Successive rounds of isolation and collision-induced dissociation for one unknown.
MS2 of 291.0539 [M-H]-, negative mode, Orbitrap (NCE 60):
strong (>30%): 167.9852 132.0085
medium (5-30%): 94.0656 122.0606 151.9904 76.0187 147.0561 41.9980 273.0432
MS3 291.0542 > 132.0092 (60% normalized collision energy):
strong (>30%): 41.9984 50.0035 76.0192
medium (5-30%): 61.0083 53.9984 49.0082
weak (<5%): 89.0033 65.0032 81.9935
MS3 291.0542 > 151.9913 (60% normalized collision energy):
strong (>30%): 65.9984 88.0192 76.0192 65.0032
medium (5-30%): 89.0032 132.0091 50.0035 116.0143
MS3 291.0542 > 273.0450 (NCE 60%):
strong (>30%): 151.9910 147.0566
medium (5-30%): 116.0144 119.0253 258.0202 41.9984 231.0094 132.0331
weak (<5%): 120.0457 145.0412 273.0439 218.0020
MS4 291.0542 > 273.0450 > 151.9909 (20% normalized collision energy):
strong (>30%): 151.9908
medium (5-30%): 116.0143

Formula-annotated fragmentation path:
C14H12ClN2O3- -(C7H10ClNO)-> C7H2NO2-
C14H12ClN2O3- -(C7H9NO2)-> C7H3ClNO-
C14H12ClN2O3- -(H2O)-> C14H10ClN2O2- -(C7H7NO)-> C7H3ClNO-
Which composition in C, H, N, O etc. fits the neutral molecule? C14H13ClN2O3. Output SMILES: c1cc(NC(=O)c2cc(CC)[nH]c(=O)c2)c(O)cc1Cl.
